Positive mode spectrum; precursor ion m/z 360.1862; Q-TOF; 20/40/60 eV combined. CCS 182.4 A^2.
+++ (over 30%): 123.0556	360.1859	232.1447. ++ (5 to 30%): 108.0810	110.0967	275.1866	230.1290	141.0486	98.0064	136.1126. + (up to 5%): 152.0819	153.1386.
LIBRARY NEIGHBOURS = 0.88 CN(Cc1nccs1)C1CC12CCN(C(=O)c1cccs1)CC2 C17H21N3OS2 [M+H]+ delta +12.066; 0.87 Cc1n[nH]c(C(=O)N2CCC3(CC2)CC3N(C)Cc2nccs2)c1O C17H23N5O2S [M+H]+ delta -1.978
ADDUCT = [M+H]+
FORMULA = C18H25N5OS
PRECURSOR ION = C18H26N5OS+
RDBE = 9
SMILES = N1(C(=O)c2cc(CC)n[nH]2)CCC2(CC1)CC2N(C)Cc1nccs1
